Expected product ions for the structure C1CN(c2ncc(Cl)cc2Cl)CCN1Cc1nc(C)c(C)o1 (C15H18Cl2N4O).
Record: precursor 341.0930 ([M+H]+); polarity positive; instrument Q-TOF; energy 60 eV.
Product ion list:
**strong** 82.066 [C5H8N+]; 98.084 [C5H10N2+]; 109.040 [C5H5N2O+]; 110.061 [C6H8NO+]; 145.957 [C5H2Cl2N+]; 186.983 [C7H5Cl2N2+]; 188.999 [C7H7Cl2N2+]; 213.994 [C8H6Cl2N3+]; 215.014 [C9H9Cl2N2+]
**medium** 69.034; 153.022 [C7H6ClN2+]; 162.983 [C5H5Cl2N2+]; 172.967 [C6H3Cl2N2+]; 174.983 [C6H5Cl2N2+]; 199.991; 229.017
CCS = 181.3
